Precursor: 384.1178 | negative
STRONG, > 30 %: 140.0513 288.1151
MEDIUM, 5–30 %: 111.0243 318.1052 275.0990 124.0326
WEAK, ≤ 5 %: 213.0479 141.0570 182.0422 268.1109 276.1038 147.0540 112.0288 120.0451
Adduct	[M+HCOO]-
Candidate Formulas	C16H16F3N3O2 (+0.4 ppm), C9H16F3N9S (-1.6 ppm), C13H18ClN7O2 (-4.3 ppm); 63 CHNOPSFCl formulas within 10 ppm
Formula	C16H16F3N3O2
Fragments	318.1052 C16H14F2N3O2-, 288.1151 C15H15FN3O2-, 213.0479 C9H7F2N2O2-, 140.0513 C7H7FNO-
Smiles	Cc1ccncc1CNC(=O)NCc1c(F)cccc1OC(F)F
Instrument	Bruker timsTOF Pro 2
Collision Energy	20/40/60 eV combined
Ccs	182.4
